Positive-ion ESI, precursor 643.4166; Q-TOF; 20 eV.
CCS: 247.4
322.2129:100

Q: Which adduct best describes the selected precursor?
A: [2M+H]+
Q: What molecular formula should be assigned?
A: C17H27N3O3
Q: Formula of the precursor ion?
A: C34H55N6O6+
